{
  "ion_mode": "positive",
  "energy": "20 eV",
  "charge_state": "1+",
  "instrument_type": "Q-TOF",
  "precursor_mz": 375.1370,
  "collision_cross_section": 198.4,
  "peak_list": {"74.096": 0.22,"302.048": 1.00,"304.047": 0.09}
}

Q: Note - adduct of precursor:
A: [M+H]+
Q: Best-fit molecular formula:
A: C19H22N2O4S
Q: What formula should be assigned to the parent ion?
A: C19H23N2O4S+
Q: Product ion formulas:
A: 302.048 C15H12NO4S+, 74.096 C4H12N+
Q: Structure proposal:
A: CC(C)CNC(=O)c1ccccc1NC(=O)c1ccc(S(C)(=O)=O)cc1
